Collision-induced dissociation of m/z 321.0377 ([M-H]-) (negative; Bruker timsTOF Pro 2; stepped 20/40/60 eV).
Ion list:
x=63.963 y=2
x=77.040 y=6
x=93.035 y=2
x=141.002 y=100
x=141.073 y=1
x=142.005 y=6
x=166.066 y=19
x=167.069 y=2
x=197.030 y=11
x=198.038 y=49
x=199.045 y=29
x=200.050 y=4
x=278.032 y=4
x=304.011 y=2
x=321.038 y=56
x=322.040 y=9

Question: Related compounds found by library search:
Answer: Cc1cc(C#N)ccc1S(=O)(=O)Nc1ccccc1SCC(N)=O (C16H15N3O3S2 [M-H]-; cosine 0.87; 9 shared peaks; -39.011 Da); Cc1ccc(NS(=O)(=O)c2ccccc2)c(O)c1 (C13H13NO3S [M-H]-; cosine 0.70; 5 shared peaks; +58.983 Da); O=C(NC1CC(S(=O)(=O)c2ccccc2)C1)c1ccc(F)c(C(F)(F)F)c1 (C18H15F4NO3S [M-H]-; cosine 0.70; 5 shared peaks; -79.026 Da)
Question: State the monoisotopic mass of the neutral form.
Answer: 322.0446
Question: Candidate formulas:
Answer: C12H8F2N6OS (+0.4 ppm), C14H14N2O3S2 (+1.2 ppm), C14H9ClF2N4O (+5.2 ppm); 96 CHNOPSFCl formulas within 10 ppm
Question: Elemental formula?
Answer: C14H14N2O3S2
Question: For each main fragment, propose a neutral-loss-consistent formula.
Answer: 278.032 C13H12NO2S2-; 141.002 C6H5O2S-; 77.040 C6H5-
Question: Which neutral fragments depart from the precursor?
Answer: CHNO (isocyanic acid) to 278.032
Question: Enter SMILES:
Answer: NC(=O)CSc1ccccc1NS(=O)(=O)c1ccccc1
